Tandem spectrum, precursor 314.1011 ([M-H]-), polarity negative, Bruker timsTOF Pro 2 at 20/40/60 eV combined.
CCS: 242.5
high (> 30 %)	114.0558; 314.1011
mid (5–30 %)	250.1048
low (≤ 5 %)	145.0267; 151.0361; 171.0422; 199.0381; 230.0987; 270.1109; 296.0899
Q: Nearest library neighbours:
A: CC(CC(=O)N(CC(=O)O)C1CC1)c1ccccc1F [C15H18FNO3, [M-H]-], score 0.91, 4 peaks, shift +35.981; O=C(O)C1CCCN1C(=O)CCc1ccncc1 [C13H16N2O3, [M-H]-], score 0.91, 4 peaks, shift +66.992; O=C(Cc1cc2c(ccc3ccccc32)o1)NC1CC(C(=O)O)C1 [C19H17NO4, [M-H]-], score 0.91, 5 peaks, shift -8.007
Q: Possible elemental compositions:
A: C15H16F3NO3 (+0.5 ppm), C13H16ClF2N5 (+6.8 ppm), C10H17N7O3S (-9.5 ppm); 46 CHNOPSFCl formulas within 10 ppm
Q: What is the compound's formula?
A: C15H16F3NO3
Q: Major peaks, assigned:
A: 270.1109 C14H15F3NO-, 250.1048 C14H14F2NO-, 199.0381 C10H6F3O-, 114.0558 C5H8NO2-
Q: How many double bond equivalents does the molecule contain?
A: 7
Q: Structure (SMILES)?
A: O=C(O)C1CCCN1C(=O)CCc1ccc(C(F)(F)F)cc1
